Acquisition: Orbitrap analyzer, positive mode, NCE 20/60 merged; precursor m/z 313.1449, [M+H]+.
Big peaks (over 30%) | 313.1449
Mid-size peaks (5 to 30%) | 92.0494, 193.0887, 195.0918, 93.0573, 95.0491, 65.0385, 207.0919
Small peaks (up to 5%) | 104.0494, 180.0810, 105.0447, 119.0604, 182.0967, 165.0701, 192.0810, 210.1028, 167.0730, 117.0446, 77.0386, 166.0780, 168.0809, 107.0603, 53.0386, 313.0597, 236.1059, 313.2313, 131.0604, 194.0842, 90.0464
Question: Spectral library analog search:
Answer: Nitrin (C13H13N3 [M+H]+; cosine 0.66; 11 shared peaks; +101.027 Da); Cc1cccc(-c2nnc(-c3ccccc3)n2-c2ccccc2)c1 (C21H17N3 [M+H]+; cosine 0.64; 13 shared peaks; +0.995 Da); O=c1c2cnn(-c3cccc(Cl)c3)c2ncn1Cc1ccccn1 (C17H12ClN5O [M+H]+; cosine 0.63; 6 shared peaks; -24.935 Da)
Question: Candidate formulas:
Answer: C20H16N4 (+0.4 ppm), C12H17F5N4 (+0.9 ppm), C12H26ClN2O3P (+2.1 ppm), C10H25N4O3PS (-2.8 ppm); 19 CHNOPSFCl formulas within 5 ppm
Question: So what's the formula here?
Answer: C20H16N4
Question: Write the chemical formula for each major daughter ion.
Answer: 207.0919 C14H11N2+; 195.0918 C13H11N2+; 104.0494 C7H6N+; 93.0573 C6H7N+; 92.0494 C6H6N+
Question: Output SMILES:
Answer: c1cccc(N2C3=NN(c4ccccc4)C2N3c2ccccc2)c1
